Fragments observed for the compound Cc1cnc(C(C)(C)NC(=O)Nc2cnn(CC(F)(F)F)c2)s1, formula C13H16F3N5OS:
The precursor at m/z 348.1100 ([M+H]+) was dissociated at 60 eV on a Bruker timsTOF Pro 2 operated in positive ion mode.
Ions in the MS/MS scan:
- BIG PEAKS (30-100%): 73.011; 140.053 [C7H10NS+]
- MID-SIZE PEAKS (5-30%): 100.022 [C4H6NS+]; 112.022
